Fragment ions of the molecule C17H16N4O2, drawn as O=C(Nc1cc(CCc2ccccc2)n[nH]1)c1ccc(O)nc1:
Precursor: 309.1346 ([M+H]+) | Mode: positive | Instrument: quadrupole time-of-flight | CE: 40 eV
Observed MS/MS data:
mz,intensity,formula
291.125,80,C17H15N4O+
200.070,95,
188.119,93,C11H14N3+
172.074,8,
136.051,13,C6H6N3O+
122.024,100,C6H4NO2+
110.072,19,C5H8N3+
105.070,30,C8H9+
97.064,25,
96.045,17,C5H6NO+
94.030,13,C5H4NO+
78.035,8,C5H4N+
Ion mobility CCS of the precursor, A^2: 177.5
